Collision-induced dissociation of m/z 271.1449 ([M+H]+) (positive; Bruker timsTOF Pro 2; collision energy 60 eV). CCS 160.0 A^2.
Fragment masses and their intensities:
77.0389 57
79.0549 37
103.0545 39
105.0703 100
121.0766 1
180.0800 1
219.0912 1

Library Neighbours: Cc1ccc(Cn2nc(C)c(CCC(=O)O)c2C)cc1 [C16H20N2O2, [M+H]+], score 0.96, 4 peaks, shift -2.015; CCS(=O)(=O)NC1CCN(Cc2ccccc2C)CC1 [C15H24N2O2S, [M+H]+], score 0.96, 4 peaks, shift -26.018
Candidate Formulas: C11H21F3N2S (-0.5 ppm), C16H18N2O2 (+2.9 ppm), C15H23ClO2 (-3.8 ppm), C11H24FO4P (-7.4 ppm), C9H15FN8O (+8.7 ppm); 19 CHNOPSFCl formulas within 10 ppm
Formula: C16H18N2O2
Rdbe: 9
Groups: amide; alcohol; aniline nitrogen; benzene ring
Smiles: Cc1ccccc1CNc1ccccc1NC(=O)CO
Name: 2-hydroxy-N-(2-{[(2-methylphenyl)methyl]amino}phenyl)acetamide
